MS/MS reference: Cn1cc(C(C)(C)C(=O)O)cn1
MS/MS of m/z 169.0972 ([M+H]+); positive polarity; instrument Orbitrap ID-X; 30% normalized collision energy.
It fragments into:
59.049 (11), 69.033 (2), 83.060 (41), 87.044 (2), 95.024 (3), 95.060 (14), 109.015 (3), 109.076 (3), 123.091 (100), 127.050 (3), 151.086 (3), 169.097 (41)
